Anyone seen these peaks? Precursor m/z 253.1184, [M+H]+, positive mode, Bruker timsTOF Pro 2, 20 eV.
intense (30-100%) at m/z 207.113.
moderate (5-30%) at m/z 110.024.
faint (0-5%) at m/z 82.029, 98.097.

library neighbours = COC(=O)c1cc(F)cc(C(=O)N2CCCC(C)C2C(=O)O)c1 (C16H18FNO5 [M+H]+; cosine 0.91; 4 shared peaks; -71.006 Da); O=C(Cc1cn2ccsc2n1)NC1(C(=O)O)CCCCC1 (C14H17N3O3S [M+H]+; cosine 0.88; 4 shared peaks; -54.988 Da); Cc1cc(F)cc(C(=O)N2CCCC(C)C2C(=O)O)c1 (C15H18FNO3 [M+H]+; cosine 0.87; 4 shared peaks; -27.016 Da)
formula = C12H16N2O4
smiles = CC1CCCN(C(=O)c2ocnc2C)C1C(=O)O
